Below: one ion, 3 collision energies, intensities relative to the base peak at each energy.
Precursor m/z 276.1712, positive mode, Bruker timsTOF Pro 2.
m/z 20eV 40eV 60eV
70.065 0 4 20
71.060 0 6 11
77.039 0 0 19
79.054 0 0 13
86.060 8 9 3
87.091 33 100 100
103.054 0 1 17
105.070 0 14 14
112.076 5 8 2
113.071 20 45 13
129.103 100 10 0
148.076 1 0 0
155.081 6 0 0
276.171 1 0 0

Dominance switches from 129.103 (C6H13N2O+) to 87.091 (C4H11N2+) across the collision energy range.
1. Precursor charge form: [M+H]+
2. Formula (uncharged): C15H21N3O2
3. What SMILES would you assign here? CC(=O)N1CCN(C(=O)NCCc2ccccc2)CC1
